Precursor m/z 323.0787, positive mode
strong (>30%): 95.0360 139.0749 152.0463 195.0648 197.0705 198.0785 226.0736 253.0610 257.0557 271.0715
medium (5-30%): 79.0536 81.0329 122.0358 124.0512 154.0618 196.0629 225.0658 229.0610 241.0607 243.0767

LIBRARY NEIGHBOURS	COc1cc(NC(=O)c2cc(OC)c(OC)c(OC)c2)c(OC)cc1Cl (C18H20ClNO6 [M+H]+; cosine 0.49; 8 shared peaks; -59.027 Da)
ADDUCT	[M+H]+
NEUTRAL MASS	322.0720
FORMULA	C15H15ClN2O4
FRAGMENTS	257.0557 C13H9N2O4+; 226.0736 C13H10N2O2+; 195.0648 C10H11O4+
SMILES	COc1cc(C(=O)Nc2cccc(Cl)n2)cc(OC)c1OC
INSTRUMENT	Orbitrap ID-X
COLLISION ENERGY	NCE 60%
